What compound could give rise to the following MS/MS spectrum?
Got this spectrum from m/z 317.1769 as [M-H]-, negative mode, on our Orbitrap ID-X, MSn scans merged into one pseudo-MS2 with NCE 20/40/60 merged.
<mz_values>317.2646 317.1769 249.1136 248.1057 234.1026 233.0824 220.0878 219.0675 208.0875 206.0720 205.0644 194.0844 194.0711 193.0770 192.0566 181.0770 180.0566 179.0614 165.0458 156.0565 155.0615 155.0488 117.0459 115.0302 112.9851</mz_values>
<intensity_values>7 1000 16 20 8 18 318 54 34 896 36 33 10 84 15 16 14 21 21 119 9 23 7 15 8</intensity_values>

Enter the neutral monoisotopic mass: 318.1844. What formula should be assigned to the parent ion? C20H21N4-. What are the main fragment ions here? 220.0878 C14H10N3-, 219.0675 C13H7N4-, 208.0875 C13H10N3-, 206.0720 C13H8N3-, 205.0644 C13H7N3-. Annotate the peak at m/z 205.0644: C13H7N3-. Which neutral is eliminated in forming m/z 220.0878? C6H11N. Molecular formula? C20H22N4. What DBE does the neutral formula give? 12. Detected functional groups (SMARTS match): nitrile, benzene ring, pyridine, imidazole. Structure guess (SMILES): CCCc1cc(NC2CCCC2)n2c(nc3ccccc32)c1C#N.
